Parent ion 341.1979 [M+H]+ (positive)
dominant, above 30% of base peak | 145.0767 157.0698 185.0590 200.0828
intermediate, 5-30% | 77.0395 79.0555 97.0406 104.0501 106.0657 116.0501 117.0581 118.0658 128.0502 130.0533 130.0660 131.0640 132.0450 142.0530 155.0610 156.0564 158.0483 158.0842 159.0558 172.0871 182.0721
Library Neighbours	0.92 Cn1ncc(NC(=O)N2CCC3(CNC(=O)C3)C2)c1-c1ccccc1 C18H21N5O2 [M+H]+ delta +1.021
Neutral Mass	340.1899
Candidate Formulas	C19H24N4O2 (+2.1 ppm), C15H29FO7 (+2.6 ppm), C12H29FN6S2 (+8.0 ppm), C17H34Cl2O2 (-8.7 ppm); 39 CHNOPSFCl formulas within 10 ppm
Formula	C19H24N4O2
Groups	urea; benzene ring; pyrazole
Smiles	c1ccccc1-c1c(NC(=O)N2CCOCC3(CCC3)C2)cnn1C
Instrument	Bruker timsTOF Pro 2
Collision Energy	60 eV
Ccs	185.2
